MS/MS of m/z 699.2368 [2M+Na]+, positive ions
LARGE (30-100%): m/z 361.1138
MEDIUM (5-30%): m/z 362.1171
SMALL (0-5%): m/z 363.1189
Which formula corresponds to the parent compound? C17H17F3N2O2. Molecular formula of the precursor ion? C34H34F6N4NaO4+. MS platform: Bruker timsTOF Pro 2. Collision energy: stepped 20/40/60 eV. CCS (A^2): 262.6.
